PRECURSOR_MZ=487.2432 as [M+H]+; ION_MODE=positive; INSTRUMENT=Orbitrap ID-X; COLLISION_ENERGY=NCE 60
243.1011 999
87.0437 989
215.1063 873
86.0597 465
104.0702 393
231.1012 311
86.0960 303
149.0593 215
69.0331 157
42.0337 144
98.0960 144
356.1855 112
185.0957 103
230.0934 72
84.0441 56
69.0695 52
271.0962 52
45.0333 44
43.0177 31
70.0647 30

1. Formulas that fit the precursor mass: C20H35FN8OS2 (0.0 ppm), C26H34N2O7 (-1.4 ppm), C19H36F6N2O3S (+1.7 ppm), C19H39FN4O5S2 (+2.7 ppm), C22H41F2O5PS (-4.3 ppm); 103 CHNOPSFCl formulas within 5 ppm
2. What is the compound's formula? C26H34N2O7
3. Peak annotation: 243.1011 C15H15O3+; 231.1012 C14H15O3+; 215.1063 C14H15O2+; 104.0702 C4H10NO2+; 87.0437 C4H7O2+; 86.0960 C5H12N+; 86.0597 C4H8NO+; 69.0331 C4H5O+
4. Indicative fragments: 86.0960 = leucine/isoleucine immonium
5. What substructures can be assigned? carboxylic acid; amide; benzene ring
6. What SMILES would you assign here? Cc1c(OCC(=O)NC(CC(C)C)C(=O)NCCCC(=O)O)ccc2c3c(c(=O)oc12)CCCC3
7. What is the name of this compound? EiM07-17383
